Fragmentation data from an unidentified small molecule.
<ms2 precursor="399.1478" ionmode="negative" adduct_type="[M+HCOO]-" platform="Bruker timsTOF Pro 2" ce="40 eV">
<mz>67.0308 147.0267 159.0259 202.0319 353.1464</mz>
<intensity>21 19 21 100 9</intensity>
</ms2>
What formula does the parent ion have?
C20H23N4O3S-
Which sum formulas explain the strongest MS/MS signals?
353.1464 C19H21N4OS-, 202.0319 C11H8NOS-, 159.0259 C10H7S-, 147.0267 C9H7S-, 67.0308 C3H3N2-
Propose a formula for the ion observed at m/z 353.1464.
C19H21N4OS-
Formula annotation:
C19H22N4OS
Assigned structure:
O=C(NCCc1csc2ccccc12)N1CCC(n2ccnc2)CC1
